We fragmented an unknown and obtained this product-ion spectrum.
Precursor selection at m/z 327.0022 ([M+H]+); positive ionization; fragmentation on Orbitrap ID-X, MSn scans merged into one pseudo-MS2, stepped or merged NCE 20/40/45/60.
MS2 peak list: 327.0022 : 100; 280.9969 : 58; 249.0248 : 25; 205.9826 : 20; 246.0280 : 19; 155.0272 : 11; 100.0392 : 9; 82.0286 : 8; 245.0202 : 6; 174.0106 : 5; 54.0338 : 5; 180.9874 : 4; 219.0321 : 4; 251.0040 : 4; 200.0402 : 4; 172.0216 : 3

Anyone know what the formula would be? C13H11ClN2O2S2
2D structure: CSc1ncc(CC(=O)O)c(Sc2ccc(Cl)cc2)n1
